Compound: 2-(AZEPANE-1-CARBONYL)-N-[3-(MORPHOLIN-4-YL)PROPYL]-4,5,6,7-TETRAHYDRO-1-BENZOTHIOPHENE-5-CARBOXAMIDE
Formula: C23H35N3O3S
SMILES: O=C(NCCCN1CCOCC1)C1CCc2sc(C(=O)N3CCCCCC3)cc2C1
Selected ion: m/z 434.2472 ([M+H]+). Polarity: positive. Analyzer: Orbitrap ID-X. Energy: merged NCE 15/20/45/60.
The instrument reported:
**Abundant (>30%)** 434.247 [C23H36N3O3S+]
**Less abundant (5-30%)** 55.054 [C4H7+],83.085 [C6H11+],98.096 [C6H12N+],112.075 [C6H10NO+],126.091 [C7H12NO+],137.042 [C8H9S+],248.074 [C13H14NO2S+],250.090 [C13H16NO2S+],262.126 [C15H20NOS+],289.137 [C16H21N2OS+],347.178 [C19H27N2O2S+]
